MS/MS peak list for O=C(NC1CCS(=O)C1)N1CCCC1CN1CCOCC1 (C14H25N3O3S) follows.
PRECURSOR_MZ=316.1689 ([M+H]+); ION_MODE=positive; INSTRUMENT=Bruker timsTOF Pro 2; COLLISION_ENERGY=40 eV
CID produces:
* 84.0809  100 "C5H10N+"
* 112.0756  12 "C6H10NO+"
* 127.0874  33 "C6H11N2O+"
* 146.0271  18 "C5H8NO2S+"
* 167.1194  15 "C9H15N2O+"
* 171.1497  26 "C9H19N2O+"
* 197.1298  21 "C10H17N2O2+"
* 229.1013  81 "C10H17N2O2S+"
Ion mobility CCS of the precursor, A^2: 173.5
